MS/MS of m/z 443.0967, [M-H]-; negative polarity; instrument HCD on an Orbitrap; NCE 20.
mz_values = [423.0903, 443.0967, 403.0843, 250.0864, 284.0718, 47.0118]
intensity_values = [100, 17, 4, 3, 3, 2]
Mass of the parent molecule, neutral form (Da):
444.1052
Which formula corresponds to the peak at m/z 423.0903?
C23H17ClFN2O3-
Detected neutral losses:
FH (hydrogen fluoride) to 423.0903
Provide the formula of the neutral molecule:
C23H19ClF2N2O3
Anyone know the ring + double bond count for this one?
14
Is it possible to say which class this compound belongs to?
Benzene and substituted derivatives / Benzoyl derivatives
Which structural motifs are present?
amide, benzene ring, piperidine, furan, aryl chloride
Identify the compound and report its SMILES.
O=C(Nc1ccc(Cl)cc1)C1CN(C(=O)c2cccc(-c3ccco3)c2)CC(F)(F)C1
